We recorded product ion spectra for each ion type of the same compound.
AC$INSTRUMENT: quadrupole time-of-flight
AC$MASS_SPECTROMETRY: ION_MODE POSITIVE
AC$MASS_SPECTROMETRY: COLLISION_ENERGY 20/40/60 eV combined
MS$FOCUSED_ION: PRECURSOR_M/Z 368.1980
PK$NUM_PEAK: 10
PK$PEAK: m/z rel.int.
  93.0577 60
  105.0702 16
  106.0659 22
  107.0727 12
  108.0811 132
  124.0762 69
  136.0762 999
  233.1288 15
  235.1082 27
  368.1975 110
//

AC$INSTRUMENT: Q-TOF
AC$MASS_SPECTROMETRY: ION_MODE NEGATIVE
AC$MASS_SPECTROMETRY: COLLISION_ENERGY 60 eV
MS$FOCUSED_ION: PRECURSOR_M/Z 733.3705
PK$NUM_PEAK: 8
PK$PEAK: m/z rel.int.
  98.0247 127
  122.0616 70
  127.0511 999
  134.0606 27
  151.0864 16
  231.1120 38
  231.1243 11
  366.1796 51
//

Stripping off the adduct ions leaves 367.1907 from 368.1980 as [M+H]+, 367.1889 from 733.3705 as [2M-H]-.
Question: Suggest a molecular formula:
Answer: C21H25N3O3
Question: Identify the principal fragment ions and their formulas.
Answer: from the [M+H]+ precursor, 136.0762 C8H10NO+, 124.0762 C7H10NO+, 108.0811 C7H10N+, 93.0577 C6H7N+
Question: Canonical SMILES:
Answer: Cc1cc(C)c(CNC(=O)C2CC(=O)N(CCc3ccccc3)C2)c(=O)[nH]1
